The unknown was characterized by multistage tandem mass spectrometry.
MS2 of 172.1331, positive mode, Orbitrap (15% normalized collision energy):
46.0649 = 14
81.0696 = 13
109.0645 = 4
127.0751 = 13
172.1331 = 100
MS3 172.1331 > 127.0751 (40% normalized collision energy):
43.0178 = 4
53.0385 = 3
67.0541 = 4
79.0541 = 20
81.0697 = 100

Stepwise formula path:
C9H18NO2+ -(C2H7N)-> C7H11O2+
- Ionization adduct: [M+H]+
- Which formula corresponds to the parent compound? C9H17NO2
- Structure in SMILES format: C1C(C(=O)O)CCCC1N(C)C
